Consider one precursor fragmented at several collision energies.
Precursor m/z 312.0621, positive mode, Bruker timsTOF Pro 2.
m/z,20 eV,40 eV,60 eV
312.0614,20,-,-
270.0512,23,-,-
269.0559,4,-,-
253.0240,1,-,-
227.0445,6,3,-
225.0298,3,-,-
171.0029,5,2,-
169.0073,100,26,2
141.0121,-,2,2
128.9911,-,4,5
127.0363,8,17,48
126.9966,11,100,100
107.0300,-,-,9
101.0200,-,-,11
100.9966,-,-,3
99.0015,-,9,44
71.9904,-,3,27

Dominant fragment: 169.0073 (C6H5N2O2S+) at low energy, 126.9966 (C4H3N2OS+) at high energy.
Adduct	[M+H]+
Fragments	270.0512 C11H10F2N3OS+, 169.0073 C6H5N2O2S+, 127.0363 C7H5F2+, 126.9966 C4H3N2OS+, 99.0015 C3H3N2S+
Formula	C13H11F2N3O2S
Smiles	N(Cc1cc(F)cc(F)c1)C(=O)c1csc(NC(C)=O)n1
Name	N-[(3,5-difluorophenyl)methyl]-2-acetamido-1,3-thiazole-4-carboxamide
